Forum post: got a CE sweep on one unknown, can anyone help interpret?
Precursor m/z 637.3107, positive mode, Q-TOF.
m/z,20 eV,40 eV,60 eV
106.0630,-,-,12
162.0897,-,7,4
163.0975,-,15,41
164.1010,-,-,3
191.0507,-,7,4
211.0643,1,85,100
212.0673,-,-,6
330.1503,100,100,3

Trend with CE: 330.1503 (C17H25NNaO2S+) dominant early, 211.0643 (C8H14NNaO2S+) dominant late.
Q: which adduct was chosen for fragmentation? [2M+Na]+
MS2 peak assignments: 330.1503 C17H25NNaO2S+; 211.0643 C8H14NNaO2S+; 106.0630 C5H9NNa+
Predicted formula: C17H25NO2S
Which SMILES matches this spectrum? Cc1ccc(C)c(CS(=O)C(C)C(=O)NC2CCCC2)c1
